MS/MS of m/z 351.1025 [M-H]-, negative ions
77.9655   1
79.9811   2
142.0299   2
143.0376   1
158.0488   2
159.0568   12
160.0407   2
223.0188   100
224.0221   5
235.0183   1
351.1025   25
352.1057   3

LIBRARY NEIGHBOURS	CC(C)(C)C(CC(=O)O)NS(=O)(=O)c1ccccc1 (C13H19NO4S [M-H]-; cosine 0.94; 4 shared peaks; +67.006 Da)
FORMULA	C16H20N2O5S
FRAGMENTS	223.0188 C9H7N2O3S-
SMILES	CC(C)CC(CNS(=O)(=O)c1ccc2[nH]c(=O)ccc2c1)C(=O)O
INSTRUMENT	Bruker timsTOF Pro 2
COLLISION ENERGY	20/40/60 eV combined
CCS	182.8
